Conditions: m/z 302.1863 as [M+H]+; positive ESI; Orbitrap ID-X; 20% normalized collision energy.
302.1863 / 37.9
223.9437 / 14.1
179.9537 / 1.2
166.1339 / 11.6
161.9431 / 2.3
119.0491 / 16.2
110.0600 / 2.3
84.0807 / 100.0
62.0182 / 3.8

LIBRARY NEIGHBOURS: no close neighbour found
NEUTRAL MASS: 301.1790
FORMULA: C17H23N3O2
PRECURSOR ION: C17H24N3O2+
FRAGMENTS: 166.1339 C9H16N3+; 119.0491 C8H7O+; 84.0807 C5H10N+
CLASS: Toluenes
SMILES: Cc1ccc(C(=O)N2CCN(C(=O)CN3CCCC3)C2)cc1
